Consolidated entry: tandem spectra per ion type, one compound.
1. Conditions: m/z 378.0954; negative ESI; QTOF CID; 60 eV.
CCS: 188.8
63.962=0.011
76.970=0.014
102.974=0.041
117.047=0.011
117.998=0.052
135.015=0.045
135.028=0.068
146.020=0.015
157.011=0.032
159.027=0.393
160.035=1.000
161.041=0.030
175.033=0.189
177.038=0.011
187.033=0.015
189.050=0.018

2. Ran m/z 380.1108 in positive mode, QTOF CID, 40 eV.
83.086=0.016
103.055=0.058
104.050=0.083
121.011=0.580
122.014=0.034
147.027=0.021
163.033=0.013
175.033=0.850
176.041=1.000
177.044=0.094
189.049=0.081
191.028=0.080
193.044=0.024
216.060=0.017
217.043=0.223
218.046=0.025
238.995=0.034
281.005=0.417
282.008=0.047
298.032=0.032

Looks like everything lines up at 379.1027 from 378.0954 as [M-H]-, 379.1035 from 380.1108 as [M+H]+ neutral.
1. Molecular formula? C17H21N3O3S2
2. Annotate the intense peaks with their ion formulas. from the [M+H]+ precursor, 298.032 C11H12N3O3S2+, 281.005 C11H9N2O3S2+, 176.041 C9H8N2S+, 175.033 C9H7N2S+
3. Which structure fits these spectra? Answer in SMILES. O=C(CS(=O)(=O)Cc1nnc(-c2ccccc2)s1)NC1CCCCC1
4. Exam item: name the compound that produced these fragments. N-cyclohexyl-2-[(5-phenyl-1,3,4-thiadiazol-2-yl)methanesulfonyl]acetamide
